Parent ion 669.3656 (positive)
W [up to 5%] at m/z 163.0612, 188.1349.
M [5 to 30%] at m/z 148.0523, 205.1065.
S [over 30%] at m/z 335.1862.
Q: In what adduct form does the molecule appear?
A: [2M+H]+
Q: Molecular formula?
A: C20H22N4O
Q: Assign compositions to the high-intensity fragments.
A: 335.1862 C20H23N4O+, 205.1065 C10H13N4O+, 148.0523 C7H6N3O+
Q: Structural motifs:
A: amide; benzene ring; pyridine
Q: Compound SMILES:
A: CCCN(C(=O)c1ccc2nncn2c1)C1CCc2ccccc2C1
Q: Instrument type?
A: Bruker timsTOF Pro 2
Q: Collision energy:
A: 20/40/60 eV combined
Q: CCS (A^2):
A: 280.6
